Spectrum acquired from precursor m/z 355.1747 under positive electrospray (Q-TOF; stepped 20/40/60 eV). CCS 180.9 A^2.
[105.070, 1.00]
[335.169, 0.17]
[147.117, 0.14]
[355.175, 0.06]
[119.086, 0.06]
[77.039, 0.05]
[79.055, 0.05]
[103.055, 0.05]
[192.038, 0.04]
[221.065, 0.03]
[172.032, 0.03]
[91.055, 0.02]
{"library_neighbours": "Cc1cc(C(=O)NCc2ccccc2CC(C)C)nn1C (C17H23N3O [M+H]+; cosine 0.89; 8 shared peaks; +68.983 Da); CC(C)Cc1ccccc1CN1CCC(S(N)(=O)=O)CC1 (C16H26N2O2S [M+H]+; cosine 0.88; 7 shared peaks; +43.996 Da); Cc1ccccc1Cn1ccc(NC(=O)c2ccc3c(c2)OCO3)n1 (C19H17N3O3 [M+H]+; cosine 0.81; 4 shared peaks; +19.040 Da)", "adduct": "[M+H]+", "formula": "C17H21F3N4O", "smiles": "C(NC(=O)Nc1cn(C)nc1C(F)(F)F)c1ccccc1CC(C)C"}
